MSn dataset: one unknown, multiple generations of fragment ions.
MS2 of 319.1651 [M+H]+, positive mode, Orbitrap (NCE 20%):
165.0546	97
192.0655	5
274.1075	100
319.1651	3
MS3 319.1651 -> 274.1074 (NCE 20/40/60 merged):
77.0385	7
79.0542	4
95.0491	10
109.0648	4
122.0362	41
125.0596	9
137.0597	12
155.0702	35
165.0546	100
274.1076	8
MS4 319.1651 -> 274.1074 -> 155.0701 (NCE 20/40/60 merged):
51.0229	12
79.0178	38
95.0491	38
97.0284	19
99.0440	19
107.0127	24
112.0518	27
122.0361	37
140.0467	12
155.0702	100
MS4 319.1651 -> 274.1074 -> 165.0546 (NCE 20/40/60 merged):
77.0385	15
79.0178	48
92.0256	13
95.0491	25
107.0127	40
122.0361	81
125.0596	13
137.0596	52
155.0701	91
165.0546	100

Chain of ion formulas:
C17H23N2O4+ -(C2H7N)-> C15H16NO4+ -(C6H7NO)-> C9H9O3+
1. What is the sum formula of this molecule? C17H22N2O4
2. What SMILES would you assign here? c1coc(C(CNC(=O)c2cc(OC)cc(OC)c2)N(C)C)c1
